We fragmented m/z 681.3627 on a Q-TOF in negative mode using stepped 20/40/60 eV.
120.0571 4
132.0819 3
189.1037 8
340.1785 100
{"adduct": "[2M-H]-", "formula": "C18H23N5O2", "fragments": "340.1785 C18H22N5O2-, 189.1037 C11H13N2O-, 120.0571 C6H6N3-", "smiles": "Cc1nc(C2CC2)ccc1C(=O)N(C)CC1OCCC1c1ncn[nH]1"}
